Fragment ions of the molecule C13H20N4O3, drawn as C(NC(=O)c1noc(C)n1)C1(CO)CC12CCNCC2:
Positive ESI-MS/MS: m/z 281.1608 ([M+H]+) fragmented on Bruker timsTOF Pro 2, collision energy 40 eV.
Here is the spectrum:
Dominant (above 30% of base peak): m/z 79.056 [C6H7+], 91.055 [C7H7+], 105.071 [C8H9+], 107.086 [C8H11+], 136.113 [C9H14N+]
Intermediate (5-30%): m/z 77.040 [C6H5+], 82.066 [C5H8N+], 94.067 [C6H8N+], 95.087 [C7H11+], 108.081 [C7H10N+], 122.097 [C8H12N+], 179.119 [C10H15N2O+]
CCS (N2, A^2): 164.3
